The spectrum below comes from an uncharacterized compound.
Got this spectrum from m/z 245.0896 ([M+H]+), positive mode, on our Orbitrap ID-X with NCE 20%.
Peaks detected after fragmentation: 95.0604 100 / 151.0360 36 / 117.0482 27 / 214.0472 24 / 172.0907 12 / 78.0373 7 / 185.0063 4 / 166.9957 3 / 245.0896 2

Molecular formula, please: C9H16N4S2
Report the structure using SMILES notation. CN=C(S)NCCSCc1nc[nH]c1C
Compound: Metiamide
